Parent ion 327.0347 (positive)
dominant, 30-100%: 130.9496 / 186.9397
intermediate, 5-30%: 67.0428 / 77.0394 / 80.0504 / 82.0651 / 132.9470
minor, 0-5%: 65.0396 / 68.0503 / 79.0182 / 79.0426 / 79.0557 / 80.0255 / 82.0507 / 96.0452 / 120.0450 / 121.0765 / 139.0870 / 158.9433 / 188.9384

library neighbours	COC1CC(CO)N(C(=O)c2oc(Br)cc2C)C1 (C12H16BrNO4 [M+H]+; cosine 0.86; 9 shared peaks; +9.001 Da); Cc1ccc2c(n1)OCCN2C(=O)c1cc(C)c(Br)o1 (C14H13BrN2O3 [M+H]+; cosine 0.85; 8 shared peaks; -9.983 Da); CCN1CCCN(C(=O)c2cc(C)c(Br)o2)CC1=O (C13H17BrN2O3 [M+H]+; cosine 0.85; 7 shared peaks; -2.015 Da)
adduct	[M+H]+
formula	C13H15BrN2O3
precursor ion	C13H16BrN2O3+
fragments	186.9397 C6H4BrO2+; 139.0870 C7H11N2O+; 130.9496 C4H4Br+; 96.0452 C5H6NO+; 82.0651 C5H8N+; 80.0504 C5H6N+; 67.0428 C4H5N+
name	5-bromo-N-[(3-ethyl-5-methyl-1,2-oxazol-4-yl)methyl]-4-methylfuran-2-carboxamide
smiles	Brc1oc(C(=O)NCc2c(CC)noc2C)cc1C
instrument	Bruker timsTOF Pro 2
collision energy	60 eV
ccs	170.9
